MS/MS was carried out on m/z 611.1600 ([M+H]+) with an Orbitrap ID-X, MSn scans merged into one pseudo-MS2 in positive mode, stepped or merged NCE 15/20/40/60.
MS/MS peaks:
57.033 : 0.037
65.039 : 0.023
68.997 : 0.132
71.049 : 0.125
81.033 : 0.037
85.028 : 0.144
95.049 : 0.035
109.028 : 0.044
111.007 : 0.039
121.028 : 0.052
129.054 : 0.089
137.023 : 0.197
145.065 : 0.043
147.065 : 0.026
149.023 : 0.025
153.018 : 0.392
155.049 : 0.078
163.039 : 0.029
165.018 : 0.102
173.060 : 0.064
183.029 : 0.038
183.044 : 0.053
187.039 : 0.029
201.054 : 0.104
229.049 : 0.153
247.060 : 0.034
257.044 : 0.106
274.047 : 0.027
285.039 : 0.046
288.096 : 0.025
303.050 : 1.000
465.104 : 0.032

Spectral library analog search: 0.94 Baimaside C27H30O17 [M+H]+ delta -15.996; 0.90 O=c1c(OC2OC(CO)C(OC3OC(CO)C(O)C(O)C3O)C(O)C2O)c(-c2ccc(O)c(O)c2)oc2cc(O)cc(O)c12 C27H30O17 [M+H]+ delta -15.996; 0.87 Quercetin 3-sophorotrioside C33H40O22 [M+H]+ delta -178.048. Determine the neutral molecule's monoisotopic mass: 610.1534. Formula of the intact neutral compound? C27H30O16. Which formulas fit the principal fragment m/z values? 303.050 C15H11O7+; 257.044 C14H9O5+; 165.018 C8H5O4+; 153.018 C7H5O4+; 137.023 C7H5O3+; 85.028 C4H5O2+; 71.049 C4H7O+; 68.997 C3HO2+. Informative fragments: 153.018 = flavonoid A-ring RDA ion (1,3A+). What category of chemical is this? Flavonoids / Flavonoid glycosides. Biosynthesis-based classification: Shikimates and Phenylpropanoids > Flavonoids. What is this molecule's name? RUTIN. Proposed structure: CC1OC(OCC2OC(Oc3c(-c4ccc(O)c(O)c4)oc4cc(O)cc(O)c4c3=O)C(O)C(O)C2O)C(O)C(O)C1O. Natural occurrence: Hypericum perforatum, Styphnolobium japonicum, Vitis vinifera, Ginkgo biloba and others.
